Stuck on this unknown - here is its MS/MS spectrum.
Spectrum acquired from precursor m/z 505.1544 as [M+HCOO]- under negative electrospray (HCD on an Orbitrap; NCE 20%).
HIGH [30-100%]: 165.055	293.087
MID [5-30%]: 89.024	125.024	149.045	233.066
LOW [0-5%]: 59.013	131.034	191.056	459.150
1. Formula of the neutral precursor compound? C20H28O12
2. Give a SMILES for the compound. COc1ccc(C(C)=O)c(OC2OC(COC3OCC(O)(CO)C3O)C(O)C(O)C2O)c1
3. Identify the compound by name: Apiopaeonoside
